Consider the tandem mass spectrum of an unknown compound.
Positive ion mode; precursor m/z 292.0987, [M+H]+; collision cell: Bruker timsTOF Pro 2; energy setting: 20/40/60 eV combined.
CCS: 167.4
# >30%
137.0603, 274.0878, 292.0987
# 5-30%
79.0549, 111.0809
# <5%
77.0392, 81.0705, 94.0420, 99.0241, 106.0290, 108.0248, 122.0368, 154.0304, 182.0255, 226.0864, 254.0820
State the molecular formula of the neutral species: C15H14FNO4. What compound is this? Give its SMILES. CCc1cc(C)c(C(=O)Nc2cc(C(=O)O)ccc2F)o1.
